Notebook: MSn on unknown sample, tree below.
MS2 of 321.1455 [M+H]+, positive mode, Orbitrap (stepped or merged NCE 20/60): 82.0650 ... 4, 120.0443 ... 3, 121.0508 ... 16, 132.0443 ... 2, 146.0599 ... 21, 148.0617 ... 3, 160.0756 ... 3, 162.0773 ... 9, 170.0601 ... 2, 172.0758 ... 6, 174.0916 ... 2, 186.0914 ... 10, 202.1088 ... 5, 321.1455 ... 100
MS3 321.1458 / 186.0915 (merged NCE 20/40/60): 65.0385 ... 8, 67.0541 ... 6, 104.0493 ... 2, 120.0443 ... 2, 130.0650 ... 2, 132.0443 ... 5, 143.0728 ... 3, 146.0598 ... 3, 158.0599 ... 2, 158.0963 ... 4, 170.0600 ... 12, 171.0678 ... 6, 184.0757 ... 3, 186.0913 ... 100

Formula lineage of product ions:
C17H17N6O+, minus C5H5N5 gives C12H12NO+
Formula: C17H16N6O
Smiles: c1ccc2oc(C3CCCN(c4ccc5nncn5n4)C3)nc2c1
